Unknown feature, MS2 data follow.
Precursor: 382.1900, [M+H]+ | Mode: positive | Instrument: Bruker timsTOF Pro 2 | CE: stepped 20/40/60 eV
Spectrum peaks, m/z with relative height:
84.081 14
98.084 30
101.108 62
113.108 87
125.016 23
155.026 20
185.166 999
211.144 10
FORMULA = C19H28ClN3O3
SMILES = c1(Cl)ccc(OC)c(CNC(=O)N2CCN(C3CCOCC3)CC2C)c1
NAME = (2S)-N-[(5-chloro-2-methoxyphenyl)methyl]-2-methyl-4-(oxan-4-yl)piperazine-1-carboxamide
